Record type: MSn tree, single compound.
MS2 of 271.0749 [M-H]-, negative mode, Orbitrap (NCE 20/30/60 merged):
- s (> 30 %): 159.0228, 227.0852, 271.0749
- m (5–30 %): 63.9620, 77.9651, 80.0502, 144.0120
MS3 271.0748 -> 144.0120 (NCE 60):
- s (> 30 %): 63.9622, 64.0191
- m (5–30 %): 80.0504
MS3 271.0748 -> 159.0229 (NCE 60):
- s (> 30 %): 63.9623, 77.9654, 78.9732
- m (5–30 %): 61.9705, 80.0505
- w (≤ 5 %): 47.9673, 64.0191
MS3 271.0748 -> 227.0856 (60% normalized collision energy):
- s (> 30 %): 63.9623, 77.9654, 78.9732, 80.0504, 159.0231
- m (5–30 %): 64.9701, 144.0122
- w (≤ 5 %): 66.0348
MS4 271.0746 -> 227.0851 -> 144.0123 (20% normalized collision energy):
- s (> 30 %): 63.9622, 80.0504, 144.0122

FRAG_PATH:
C11H15N2O4S- -(C6H9NO2)-> C5H6NO2S-
C11H15N2O4S- -(C6H8O2)-> C5H7N2O2S-
C11H15N2O4S- -(CO2)-> C10H15N2O2S- -(C5H9N)-> C5H6NO2S-
1. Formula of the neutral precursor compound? C11H16N2O4S
2. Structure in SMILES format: Cn1ccc(S(=O)(=O)N2CCC(C(=O)O)CC2)c1
